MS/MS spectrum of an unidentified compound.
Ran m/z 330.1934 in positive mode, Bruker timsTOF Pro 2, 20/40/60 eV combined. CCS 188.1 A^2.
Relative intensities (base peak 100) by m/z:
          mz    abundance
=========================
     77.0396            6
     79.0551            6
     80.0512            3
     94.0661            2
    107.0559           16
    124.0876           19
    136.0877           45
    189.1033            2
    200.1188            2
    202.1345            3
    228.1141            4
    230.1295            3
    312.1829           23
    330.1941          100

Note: [M+H]+ assumed; M = 330.1934 - 1.0073 = 329.1861 Da.
Of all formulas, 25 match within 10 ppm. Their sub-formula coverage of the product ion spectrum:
C14H24FN5O3 -0.6 ppm, 89%
C17H23N5O2 +2.9 ppm, 100%
C14H27N5O2S -7.4 ppm, 89%
C12H21F2N9 -8.1 ppm, 81%
Top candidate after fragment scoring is C17H23N5O2 at +2.9 ppm with RDBE 9.
Identify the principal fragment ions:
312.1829 C17H22N5O+, loss of water (H2O)
202.1345 C12H16N3+, loss of C5H8N2O2
136.0877 C7H10N3+, loss of C10H14N2O2
124.0876 C6H10N3+, loss of C11H14N2O2
80.0512 C5H6N+, loss of C12H18N4O2
79.0551 C6H7+, loss of C11H17N5O2
77.0396 C6H5+, loss of C11H19N5O2
Explained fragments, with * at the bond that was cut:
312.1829 *C1CC(c2nc(C3CC3)no2)CC1CNc1ncc(C)c(C)n1
202.1345 *C1CC(*)C(CNc2ncc(C)c(C)n2)C1
136.0877 *CNc1ncc(C)c(C)n1
124.0876 *Nc1ncc(C)c(C)n1
Confirmed: C1C(c2nc(C3CC3)no2)CC(CNc2ncc(C)c(C)n2)C1O (C17H23N5O2).
